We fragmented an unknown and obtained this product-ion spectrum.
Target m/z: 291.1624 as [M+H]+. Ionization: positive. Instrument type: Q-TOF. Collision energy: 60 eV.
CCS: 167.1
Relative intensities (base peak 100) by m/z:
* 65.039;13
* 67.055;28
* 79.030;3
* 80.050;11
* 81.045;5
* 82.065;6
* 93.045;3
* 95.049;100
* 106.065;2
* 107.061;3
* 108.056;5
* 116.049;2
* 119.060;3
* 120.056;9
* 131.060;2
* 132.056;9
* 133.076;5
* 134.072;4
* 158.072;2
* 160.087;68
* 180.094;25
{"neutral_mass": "290.1543", "precursor_ion": "C15H20FN4O+", "fragments": "180.094 C9H11FN3+, 160.087 C9H10N3+, 95.049 C6H7O+, 67.055 C5H7+, 65.039 C5H5+", "formula": "C15H19FN4O", "rdbe": "8", "groups": "amide, aniline nitrogen, pyrrolidine", "smiles": "FC1CC(CNC(=O)C2=CCCC2)N(c2cccnn2)C1"}
